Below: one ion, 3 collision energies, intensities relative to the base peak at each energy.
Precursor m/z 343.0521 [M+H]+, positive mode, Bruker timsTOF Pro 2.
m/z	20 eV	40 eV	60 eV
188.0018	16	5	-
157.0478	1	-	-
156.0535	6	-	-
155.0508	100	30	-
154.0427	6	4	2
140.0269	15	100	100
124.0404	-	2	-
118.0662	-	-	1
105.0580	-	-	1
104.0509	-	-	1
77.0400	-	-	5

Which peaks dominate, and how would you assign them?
188.0018 C6H6NO4S+; 140.0269 C7H7ClN+
Which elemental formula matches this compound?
C14H15ClN2O4S
Structural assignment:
CCN(c1ccccc1Cl)S(=O)(=O)c1cc(C(=O)O)n(C)c1
Compound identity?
4-[(2-chlorophenyl)(ethyl)sulfamoyl]-1-methyl-1H-pyrrole-2-carboxylic acid
